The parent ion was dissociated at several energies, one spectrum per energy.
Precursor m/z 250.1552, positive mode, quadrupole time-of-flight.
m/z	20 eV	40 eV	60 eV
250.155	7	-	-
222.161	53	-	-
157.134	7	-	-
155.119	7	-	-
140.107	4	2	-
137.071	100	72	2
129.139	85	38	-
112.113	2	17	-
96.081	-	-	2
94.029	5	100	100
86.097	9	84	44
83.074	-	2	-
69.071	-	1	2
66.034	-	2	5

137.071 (C7H9N2O+) rules the low-energy spectrum, and 94.029 (C5H4NO+) rules the high-energy one.
adduct	[M+H]+
formula	C13H19N3O2
smiles	CCCC1(C)C(=O)NCCN1C(=O)c1ccc[nH]1
